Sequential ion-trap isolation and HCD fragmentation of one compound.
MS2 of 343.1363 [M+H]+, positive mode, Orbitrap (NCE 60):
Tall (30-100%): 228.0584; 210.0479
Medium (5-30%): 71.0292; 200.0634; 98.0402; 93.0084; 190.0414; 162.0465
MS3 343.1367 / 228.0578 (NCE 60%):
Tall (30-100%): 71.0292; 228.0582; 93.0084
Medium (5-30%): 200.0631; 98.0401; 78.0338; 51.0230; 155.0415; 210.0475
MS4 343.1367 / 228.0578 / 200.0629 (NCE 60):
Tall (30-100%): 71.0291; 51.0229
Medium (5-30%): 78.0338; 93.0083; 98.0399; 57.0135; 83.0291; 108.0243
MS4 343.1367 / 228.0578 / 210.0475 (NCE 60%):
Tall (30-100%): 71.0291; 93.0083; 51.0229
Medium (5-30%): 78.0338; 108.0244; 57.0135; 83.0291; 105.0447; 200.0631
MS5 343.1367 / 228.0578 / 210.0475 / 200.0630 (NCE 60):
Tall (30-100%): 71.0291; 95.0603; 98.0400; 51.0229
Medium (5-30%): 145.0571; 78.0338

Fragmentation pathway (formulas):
C18H17F2N4O+, minus C6H10FN gives C12H7FN3O+, minus CO gives C11H7FN3+
C18H17F2N4O+, minus C6H10FN gives C12H7FN3O+, minus H2O gives C12H5FN3+
formula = C18H16F2N4O
smiles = Cc1cc(C(F)F)n2ncc(C(=O)N3CCc4ccccc4C3)c2n1
